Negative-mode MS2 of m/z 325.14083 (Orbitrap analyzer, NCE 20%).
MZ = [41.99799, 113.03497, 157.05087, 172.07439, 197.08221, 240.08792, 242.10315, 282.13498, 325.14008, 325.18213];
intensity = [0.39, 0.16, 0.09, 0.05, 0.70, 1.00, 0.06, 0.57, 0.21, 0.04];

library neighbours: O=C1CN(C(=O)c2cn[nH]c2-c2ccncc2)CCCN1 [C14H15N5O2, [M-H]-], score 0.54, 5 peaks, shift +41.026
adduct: [M-H]-
candidate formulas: C13H24F2N2O3S (+1.6 ppm), C12H23FN2O7 (-2.5 ppm), C16H18N6O2 (-3.1 ppm); 24 CHNOPSFCl formulas within 5 ppm
formula: C16H18N6O2
smiles: CC(C)NC(=O)Cc1nnc2cc(-c3nc(C4CC4)no3)ccn12
name: 2-[7-(3-CYCLOPROPYL-1,2,4-OXADIAZOL-5-YL)-[1,2,4]TRIAZOLO[4,3-A]PYRIDIN-3-YL]-N-(PROPAN-2-YL)ACETAMIDE
